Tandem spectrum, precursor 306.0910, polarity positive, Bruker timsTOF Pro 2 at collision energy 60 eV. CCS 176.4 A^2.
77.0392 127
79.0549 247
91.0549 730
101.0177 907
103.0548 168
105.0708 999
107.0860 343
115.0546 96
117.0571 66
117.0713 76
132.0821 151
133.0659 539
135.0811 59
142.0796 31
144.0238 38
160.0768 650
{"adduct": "[M+H]+", "neutral_mass": "305.0834", "formula": "C14H15N3O3S", "fragments": "160.0768 C10H10NO+; 133.0659 C9H9O+; 105.0708 C8H9+; 101.0177 C3H5N2S+; 91.0549 C7H7+", "smiles": "Cc1ccc(C(NC(=O)c2snnc2C)C(=O)O)cc1C"}
